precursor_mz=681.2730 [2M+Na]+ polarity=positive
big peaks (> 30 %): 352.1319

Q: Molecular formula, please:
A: C22H19NO2
Q: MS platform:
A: Bruker timsTOF Pro 2
Q: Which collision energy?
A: stepped 20/40/60 eV
Q: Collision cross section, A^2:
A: 259.4
